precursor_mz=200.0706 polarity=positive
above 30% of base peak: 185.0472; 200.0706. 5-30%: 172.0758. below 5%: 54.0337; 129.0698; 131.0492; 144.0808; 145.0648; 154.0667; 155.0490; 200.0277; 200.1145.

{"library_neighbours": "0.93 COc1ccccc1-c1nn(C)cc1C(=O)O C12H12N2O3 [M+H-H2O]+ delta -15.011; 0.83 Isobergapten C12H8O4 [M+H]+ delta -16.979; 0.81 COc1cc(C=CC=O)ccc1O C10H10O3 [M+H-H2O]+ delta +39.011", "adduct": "[M+H-H2O]+", "formula": "C12H11NO3", "fragments": "185.0472 C11H7NO2+; 172.0758 C11H10NO+; 144.0808 C10H10N+", "rdbe": "8", "smiles": "c1(C(=O)O)c[nH]cc1-c1ccccc1OC", "instrument": "Orbitrap ID-X", "collision_energy": "NCE 20"}
